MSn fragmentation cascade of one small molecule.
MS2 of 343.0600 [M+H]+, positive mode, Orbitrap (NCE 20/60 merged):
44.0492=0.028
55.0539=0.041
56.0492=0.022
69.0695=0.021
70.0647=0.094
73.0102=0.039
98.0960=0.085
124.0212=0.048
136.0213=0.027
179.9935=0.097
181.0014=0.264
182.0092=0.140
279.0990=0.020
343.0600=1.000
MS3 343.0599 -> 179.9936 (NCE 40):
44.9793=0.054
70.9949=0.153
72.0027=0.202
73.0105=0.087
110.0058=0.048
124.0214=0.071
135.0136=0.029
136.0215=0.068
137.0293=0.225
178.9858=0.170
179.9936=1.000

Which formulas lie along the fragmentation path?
C14H19N2O2S3+ -(C6H13NO2S)-> C8H6NS2+
{"formula": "C14H18N2O2S3", "smiles": "C1CCCN(S(=O)(=O)c2cc(-c3nc(C)cs3)cs2)CC1", "name": "1-{[4-(4-METHYL-1,3-THIAZOL-2-YL)THIOPHEN-2-YL]SULFONYL}AZEPANE"}
